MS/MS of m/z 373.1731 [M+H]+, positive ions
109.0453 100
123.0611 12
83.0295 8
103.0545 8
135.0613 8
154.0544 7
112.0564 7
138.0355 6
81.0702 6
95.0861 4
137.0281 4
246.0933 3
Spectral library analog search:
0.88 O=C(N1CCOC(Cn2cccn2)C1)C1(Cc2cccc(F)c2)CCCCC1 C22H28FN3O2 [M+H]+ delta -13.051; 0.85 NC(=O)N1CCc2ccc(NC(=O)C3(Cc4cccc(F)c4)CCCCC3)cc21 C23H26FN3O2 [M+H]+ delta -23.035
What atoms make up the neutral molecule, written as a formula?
C21H22F2N2O2
Enter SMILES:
NC(=O)c1cc(NC(=O)C2(Cc3cccc(F)c3)CCCCC2)ccc1F
Annotated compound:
2-fluoro-5-{1-[(3-fluorophenyl)methyl]cyclohexaneamido}benzamide
Which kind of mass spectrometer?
Bruker timsTOF Pro 2
Energy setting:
60 eV
CCS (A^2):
185.8
